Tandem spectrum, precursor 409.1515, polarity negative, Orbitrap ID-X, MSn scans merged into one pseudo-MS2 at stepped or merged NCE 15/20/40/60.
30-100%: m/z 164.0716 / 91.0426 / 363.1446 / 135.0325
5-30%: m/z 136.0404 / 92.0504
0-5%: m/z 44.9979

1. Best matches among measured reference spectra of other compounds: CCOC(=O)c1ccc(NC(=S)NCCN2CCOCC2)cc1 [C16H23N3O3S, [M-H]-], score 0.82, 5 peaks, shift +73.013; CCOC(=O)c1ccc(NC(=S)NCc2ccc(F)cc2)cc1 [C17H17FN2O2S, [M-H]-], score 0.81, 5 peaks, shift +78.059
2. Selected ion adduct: [M+HCOO]-
3. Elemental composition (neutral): C20H20N4O3
4. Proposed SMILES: CCOC(=O)c1ccc(NC(=O)NCc2ccc(-n3cccn3)cc2)cc1
